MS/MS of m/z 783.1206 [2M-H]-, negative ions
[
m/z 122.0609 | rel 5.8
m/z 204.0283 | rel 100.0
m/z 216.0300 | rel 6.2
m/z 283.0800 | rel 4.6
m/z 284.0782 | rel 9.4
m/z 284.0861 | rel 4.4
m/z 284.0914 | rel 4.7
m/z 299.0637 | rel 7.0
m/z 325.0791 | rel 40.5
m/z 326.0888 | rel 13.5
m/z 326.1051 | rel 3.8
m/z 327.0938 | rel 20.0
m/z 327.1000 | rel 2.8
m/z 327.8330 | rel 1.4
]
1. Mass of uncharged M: 392.0654
2. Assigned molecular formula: C15H15F3N2O5S
3. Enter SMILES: NC(=O)C1CCS(=O)(=O)C12CN(C(=O)c1cc(O)cc(C(F)(F)F)c1)C2
4. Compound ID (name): 2-[3-hydroxy-5-(trifluoromethyl)benzoyl]-5,5-dioxo-5lambda6-thia-2-azaspiro[3.4]octane-8-carboxamide
5. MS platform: Bruker timsTOF Pro 2
6. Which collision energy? 60 eV
7. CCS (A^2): 272.6
